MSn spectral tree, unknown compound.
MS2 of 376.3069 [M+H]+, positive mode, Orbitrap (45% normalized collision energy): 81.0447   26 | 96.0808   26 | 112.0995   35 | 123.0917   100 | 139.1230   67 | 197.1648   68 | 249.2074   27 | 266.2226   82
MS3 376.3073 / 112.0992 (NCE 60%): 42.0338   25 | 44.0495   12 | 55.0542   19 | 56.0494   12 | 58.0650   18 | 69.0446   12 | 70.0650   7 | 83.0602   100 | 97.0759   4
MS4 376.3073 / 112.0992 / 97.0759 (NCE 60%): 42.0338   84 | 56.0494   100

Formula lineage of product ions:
C21H38N5O+, minus C15H26N3O gives C6H12N2+, minus CH3 gives C5H9N2+
{"formula": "C21H37N5O", "smiles": "CC(C(=O)N1CCCCCC1)N1CCCN(Cc2nccn2C(C)C)CC1"}
